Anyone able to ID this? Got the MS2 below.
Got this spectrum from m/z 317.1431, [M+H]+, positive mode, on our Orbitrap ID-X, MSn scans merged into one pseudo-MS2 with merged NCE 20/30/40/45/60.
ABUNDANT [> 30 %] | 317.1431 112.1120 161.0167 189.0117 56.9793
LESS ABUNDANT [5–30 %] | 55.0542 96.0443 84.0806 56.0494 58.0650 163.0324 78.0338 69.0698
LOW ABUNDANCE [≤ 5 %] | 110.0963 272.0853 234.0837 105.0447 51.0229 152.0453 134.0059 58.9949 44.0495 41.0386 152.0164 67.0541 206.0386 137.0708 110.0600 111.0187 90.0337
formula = C16H20N4OS
groups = amide, tertiary amine, pyridine, piperidine, thiazole
smiles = CCN1CCC(NC(=O)c2cnc(-c3ccccn3)s2)CC1
